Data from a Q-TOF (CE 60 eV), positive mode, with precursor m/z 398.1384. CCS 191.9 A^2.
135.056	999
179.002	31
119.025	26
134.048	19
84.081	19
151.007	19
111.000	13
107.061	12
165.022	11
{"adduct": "[M+H]+", "formula": "C20H20ClN5O2", "fragments": "179.002 C8H4ClN2O+, 135.056 C7H7N2O+", "smiles": "Cc1cc(NC(=O)N2CCCC(c3nc(-c4ccc(Cl)cc4)no3)C2)ccn1"}
